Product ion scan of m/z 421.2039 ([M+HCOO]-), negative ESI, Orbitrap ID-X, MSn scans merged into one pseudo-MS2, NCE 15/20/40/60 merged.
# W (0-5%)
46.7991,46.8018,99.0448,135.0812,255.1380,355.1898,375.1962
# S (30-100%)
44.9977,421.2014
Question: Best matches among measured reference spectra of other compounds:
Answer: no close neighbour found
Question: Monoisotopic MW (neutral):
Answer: 376.2050
Question: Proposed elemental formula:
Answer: C22H29FO4
Question: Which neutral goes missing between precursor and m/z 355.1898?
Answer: CH3FO2
Question: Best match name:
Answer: fluorometholone
Question: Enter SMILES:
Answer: CC(=O)C1(O)CCC2C3CC(C)C4=CC(=O)C=CC4(C)C3(F)C(O)CC21C
